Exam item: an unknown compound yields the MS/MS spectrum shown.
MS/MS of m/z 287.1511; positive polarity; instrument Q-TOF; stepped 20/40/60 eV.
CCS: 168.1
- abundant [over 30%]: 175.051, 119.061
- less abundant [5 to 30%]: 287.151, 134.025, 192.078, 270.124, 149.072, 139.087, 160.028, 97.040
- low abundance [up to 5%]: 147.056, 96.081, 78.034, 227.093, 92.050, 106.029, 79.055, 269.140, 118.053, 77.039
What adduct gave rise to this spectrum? [M+H]+. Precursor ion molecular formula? C15H19N4O2+. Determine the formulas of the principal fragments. 175.051 C9H7N2O2+; 134.025 C7H4NO2+; 119.061 C7H7N2+. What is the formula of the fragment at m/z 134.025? C7H4NO2+. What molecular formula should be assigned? C15H18N4O2. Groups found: amide, primary amine, pyrrolidine, furan, pyrazole. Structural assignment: Cn1cc(-c2ccoc2C(=O)N2CC3CCC3(N)C2)cn1.
